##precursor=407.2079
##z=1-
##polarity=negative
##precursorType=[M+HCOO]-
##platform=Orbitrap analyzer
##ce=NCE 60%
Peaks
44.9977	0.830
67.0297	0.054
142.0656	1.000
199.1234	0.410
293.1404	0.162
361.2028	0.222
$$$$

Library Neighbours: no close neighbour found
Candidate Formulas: C18H31FO6 (-2.1 ppm), C22H26N4O (-2.7 ppm), C16H31ClN4O3 (+3.4 ppm), C16H31ClF4N2 (-4.1 ppm), C16H30F4O4 (+4.6 ppm); 19 CHNOPSFCl formulas within 5 ppm
Formula: C22H26N4O
Smiles: O=C(c1ccnn1C1CCCC1)N1CCC(c2c[nH]c3ccccc23)CC1
